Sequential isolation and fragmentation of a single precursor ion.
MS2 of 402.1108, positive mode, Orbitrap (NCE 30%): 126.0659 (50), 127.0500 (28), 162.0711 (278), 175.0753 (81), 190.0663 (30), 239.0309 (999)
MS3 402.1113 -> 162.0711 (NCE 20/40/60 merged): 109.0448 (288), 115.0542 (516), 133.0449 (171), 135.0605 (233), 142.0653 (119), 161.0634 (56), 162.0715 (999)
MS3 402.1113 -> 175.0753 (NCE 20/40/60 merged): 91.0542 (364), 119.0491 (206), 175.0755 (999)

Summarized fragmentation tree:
C20H21FN3OS2+ -(C10H12N2OS2)-> C10H9FN+
{"adduct": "[M+H-H2O]+", "formula": "C20H22FN3O2S2", "smiles": "CCN(CC)c1nc2sc(C(=O)N3CCC(O)(c4ccc(F)cc4)C3)cc2s1"}
